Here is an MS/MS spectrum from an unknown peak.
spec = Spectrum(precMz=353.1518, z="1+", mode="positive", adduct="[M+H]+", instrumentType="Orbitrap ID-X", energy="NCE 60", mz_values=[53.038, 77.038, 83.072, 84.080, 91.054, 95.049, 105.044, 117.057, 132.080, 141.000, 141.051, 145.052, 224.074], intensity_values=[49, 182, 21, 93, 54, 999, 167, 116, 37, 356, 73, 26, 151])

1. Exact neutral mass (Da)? 352.1457
2. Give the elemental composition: C17H24N2O4S
3. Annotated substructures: amide; sulfonamide; benzene ring; piperidine
4. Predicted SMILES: C1CCCN(S(=O)(=O)c2ccccc2)C1C(=O)NCC1CCCO1
